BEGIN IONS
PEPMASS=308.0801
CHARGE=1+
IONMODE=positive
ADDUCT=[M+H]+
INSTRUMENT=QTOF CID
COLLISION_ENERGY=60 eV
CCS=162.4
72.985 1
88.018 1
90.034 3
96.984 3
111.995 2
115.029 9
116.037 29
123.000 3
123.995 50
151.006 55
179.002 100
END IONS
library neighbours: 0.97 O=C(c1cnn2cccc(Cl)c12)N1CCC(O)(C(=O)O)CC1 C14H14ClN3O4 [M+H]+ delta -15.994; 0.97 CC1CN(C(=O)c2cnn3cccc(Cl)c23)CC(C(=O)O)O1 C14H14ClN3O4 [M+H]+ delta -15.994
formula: C14H14ClN3O3
rdbe: 9
groups: carboxylic acid, amide, pyridine, piperidine, pyrazole, aryl chloride
smiles: O=C(O)C1CCCN(C(=O)c2cnn3cccc(Cl)c23)C1
name: 1-{4-chloropyrazolo[1,5-a]pyridine-3-carbonyl}piperidine-3-carboxylic acid
